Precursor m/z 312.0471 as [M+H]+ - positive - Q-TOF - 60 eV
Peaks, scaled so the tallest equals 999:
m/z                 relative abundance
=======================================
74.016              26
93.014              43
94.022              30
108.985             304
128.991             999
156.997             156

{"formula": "C11H15ClFNO4S", "smiles": "CC(CO)(CO)CNS(=O)(=O)c1cc(F)cc(Cl)c1", "name": "2-[(3-chloro-5-fluorobenzenesulfonamido)methyl]-2-methylpropane-1,3-diol"}
